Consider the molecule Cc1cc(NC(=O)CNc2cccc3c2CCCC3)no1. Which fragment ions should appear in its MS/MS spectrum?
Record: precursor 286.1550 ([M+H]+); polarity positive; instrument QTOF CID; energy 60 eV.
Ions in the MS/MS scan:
strong (>30%): 144.081 [C10H10N+] 145.089 [C10H11N+] 130.066 [C9H8N+]
medium (5-30%): 118.066 [C8H8N+] 91.055 [C7H7+] 160.112 [C11H14N+] 143.073 [C10H9N+] 128.062 [C10H8+] 117.058 [C8H7N+] 115.055 [C9H7+] 120.081 [C8H10N+] 132.080 [C9H10N+]
Ion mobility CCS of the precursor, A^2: 171.2
